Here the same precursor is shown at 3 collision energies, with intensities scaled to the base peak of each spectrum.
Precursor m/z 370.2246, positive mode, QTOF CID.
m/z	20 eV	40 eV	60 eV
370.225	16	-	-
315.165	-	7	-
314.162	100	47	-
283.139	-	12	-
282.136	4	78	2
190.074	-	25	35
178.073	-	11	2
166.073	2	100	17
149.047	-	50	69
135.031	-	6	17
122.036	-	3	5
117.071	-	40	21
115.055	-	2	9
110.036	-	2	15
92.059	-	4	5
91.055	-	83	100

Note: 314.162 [C16H20N5O2+] is the top peak at low CE, replaced by 91.055 [C7H7+] once the energy is high.
Precursor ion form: [M+H]+
Assigned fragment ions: 314.162 C16H20N5O2+; 282.136 C15H16N5O+; 190.074 C8H8N5O+; 166.073 C6H8N5O+; 149.047 C6H5N4O+; 135.031 C5H3N4O+; 117.071 C9H9+; 91.055 C7H7+
Best-fit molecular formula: C20H27N5O2
Compound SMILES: COCC(Cc1ccccc1)N(C)c1nc2c(cnn2C(C)(C)C)c(=O)[nH]1
Name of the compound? 1-tert-butyl-6-[(1-methoxy-3-phenylpropan-2-yl)(methyl)amino]-1H,4H,5H-pyrazolo[3,4-d]pyrimidin-4-one
